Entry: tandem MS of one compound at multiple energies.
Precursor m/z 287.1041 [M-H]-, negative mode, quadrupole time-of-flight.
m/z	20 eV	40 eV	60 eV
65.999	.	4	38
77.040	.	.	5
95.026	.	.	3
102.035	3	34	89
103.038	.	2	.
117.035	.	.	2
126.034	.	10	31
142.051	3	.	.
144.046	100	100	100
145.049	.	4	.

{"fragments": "144.046 C9H6NO-; 126.034 C9H4N-; 65.999 C3NO-", "formula": "C15H16N2O4", "smiles": "O=C(O)C(NC(=O)c1cc(-c2ccccc2)on1)C(C)C"}
